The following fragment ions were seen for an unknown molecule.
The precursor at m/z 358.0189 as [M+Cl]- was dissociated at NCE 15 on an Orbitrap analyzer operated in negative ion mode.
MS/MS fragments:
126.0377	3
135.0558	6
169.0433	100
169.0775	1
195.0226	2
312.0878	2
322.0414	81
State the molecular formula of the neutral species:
C14H14ClN3O2S
Deduced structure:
Cc1sc(NC(=O)Nc2ccc(Cl)cc2)c(C(N)=O)c1C
Molecule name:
2-{[(4-chloroanilino)carbonyl]amino}-4,5-dimethylthiophene-3-carboxamide
